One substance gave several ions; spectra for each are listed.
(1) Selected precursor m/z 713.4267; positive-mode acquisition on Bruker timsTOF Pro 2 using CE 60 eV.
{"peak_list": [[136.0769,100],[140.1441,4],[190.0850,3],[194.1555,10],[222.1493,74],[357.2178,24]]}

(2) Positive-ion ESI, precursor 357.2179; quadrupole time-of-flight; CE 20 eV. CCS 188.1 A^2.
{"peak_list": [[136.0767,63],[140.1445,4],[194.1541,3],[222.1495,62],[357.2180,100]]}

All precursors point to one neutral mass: 356.2097 from 713.4267 as [2M+H]+, 356.2106 from 357.2179 as [M+H]+.
Q: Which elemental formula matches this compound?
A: C21H28N2O3
Q: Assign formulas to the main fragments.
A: from the [M+H]+ precursor, 222.1495 C13H20NO2+; 140.1445 C9H18N+; 136.0767 C8H10NO+
Q: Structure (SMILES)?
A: C1CC2CCCCC2N(C(=O)C2CC(=O)N(c3ccccc3OC)C2)C1
